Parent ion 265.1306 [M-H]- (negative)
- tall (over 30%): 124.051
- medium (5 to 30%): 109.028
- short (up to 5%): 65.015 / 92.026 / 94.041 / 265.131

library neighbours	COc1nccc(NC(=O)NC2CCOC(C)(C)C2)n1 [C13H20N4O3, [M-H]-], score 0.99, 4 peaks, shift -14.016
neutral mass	266.1379
formula	C12H18N4O3
rdbe	6
groups	methoxy, urea, pyrimidine
smiles	COc1nccc(NC(=O)NCC2CCOCC2)n1
instrument	Bruker timsTOF Pro 2
collision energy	stepped 20/40/60 eV
ccs	166.8
